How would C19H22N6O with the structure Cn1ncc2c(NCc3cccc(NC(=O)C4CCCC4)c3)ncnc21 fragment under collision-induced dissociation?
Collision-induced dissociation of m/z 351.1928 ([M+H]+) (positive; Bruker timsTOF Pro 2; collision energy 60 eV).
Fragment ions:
| m/z | rel. int. | ion |
|---|---|---|
| 106.066 | 100 | C7H8N+ |
| 91.055 | 34 | C7H7+ |
| 79.055 | 24 | C6H7+ |
| 77.039 | 17 | C6H5+ |
| 129.071 | 15 |  |
| 105.071 | 13 |  |
| 108.082 | 8 | C7H10N+ |
| 95.050 | 8 | C6H7O+ |
